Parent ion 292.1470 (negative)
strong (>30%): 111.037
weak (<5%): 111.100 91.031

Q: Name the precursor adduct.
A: [M-H]-
Q: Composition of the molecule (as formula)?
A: C15H20FN3O2
Q: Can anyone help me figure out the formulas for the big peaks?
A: 111.037 C5H4FN2-; 91.031 C5H3N2-
Q: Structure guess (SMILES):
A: O=C(NCC1CCOC2(CCC2)C1)Nc1ccncc1F
Q: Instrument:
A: Bruker timsTOF Pro 2
Q: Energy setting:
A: 40 eV
Q: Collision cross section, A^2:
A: 174.1
